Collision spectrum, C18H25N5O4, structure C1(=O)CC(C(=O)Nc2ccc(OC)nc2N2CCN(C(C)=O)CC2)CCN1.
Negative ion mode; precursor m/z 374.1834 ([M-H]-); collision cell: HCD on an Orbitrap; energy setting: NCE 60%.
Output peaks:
219.089 | 100 / 134.036 | 93 / 148.051 | 75 / 58.029 | 48 / 176.046 | 42 / 160.051 | 40 / 150.031 | 35 / 261.099 | 33 / 162.067 | 31 / 177.078 | 25 / 41.998 | 23 / 147.044 | 14 / 138.067 | 12 / 133.028 | 10 / 123.043 | 10
